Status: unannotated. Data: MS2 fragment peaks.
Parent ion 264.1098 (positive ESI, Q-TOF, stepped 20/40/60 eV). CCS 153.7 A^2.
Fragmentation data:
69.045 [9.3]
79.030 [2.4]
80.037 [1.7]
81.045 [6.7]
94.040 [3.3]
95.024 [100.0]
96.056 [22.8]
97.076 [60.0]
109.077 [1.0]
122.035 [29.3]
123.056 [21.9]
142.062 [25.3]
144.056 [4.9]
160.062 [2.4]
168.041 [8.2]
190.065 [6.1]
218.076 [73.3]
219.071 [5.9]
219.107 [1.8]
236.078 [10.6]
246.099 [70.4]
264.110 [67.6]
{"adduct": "[M+H]+", "formula": "C11H13N5O3", "smiles": "CCn1nccc1C(=O)Nc1ccn(CC(=O)O)n1", "name": "2-[3-(1-ethyl-1H-pyrazole-5-amido)-1H-pyrazol-1-yl]acetic acid"}
